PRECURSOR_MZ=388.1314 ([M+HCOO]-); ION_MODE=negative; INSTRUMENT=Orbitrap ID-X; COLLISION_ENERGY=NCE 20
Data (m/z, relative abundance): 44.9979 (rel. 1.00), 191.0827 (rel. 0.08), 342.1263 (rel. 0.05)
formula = C18H18FN3O3
smiles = Cc1noc(C)c1-c1ccc(CNC(=O)NCc2ccc(F)cc2)o1
